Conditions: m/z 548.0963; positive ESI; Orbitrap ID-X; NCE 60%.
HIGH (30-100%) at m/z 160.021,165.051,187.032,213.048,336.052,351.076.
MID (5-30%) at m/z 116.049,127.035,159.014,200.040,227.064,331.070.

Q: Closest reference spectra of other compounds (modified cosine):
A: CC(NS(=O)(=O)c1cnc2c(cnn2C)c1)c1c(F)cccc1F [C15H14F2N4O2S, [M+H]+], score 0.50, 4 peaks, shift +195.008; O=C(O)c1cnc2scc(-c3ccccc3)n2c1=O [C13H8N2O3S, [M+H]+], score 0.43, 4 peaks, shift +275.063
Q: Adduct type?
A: [M+H]+
Q: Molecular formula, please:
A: C23H20F2N5O5PS
Q: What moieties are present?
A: nitrile; phosphate; benzene ring; thiazole; aryl fluoride
Q: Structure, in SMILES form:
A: O=P(O)(O)OCOC(Cn1cncn1)(c1ccc(F)cc1F)C(C)c1nc(-c2ccc(C#N)cc2)cs1
Q: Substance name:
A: Fosravuconazole
